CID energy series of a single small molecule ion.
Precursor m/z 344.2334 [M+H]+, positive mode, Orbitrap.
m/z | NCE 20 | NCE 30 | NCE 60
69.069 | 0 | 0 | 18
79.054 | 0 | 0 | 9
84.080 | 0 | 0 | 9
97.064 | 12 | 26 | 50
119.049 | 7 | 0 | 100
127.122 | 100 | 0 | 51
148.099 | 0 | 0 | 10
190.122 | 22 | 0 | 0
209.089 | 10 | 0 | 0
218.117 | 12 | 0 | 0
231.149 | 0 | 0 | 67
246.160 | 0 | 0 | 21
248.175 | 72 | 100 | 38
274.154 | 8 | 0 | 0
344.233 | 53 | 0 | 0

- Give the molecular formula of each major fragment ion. 248.175 C14H22N3O+, 246.160 C14H20N3O+, 231.149 C14H19N2O+, 190.122 C12H16NO+, 148.099 C9H12N2+, 119.049 C8H7O+, 97.064 C6H9O+, 69.069 C5H9+
- Top-ranked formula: C20H29N3O2
- 2D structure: c1(C2CCOCC2)ccnc(C2CCN(C(=O)C3CC3(C)C)CC2)n1
